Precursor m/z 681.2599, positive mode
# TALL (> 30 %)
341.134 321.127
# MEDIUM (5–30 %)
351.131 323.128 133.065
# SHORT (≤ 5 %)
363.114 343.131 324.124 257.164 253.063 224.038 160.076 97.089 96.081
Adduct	[2M+H]+
Formula	C16H21FN2O3S
Groups	amide; sulfonamide; benzene ring; piperidine
Smiles	CC(=O)N1CCc2ccc(S(=O)(=O)N3CCCC(C)(F)C3)cc21
Instrument	Bruker timsTOF Pro 2
Collision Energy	40 eV
Ccs	244.5
